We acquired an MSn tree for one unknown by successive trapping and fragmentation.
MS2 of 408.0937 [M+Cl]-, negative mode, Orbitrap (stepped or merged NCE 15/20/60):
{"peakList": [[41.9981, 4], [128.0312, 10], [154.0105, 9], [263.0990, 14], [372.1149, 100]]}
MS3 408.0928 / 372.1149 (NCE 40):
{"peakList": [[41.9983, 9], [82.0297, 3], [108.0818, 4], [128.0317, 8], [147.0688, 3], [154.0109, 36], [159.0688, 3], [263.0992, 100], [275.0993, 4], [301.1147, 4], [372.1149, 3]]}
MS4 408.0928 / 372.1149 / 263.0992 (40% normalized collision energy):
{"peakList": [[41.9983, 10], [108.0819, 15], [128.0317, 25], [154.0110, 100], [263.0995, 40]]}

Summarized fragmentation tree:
C19H17ClF2N3O3-, minus ClH gives C19H16F2N3O3-
Question: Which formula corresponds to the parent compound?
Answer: C19H17F2N3O3
Question: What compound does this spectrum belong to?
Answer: GLP-26
Question: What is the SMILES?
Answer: Fc1ccc(NC(=O)c2c(C)c(C(=O)C(=O)NCC#C)c(C)n2C)cc1F
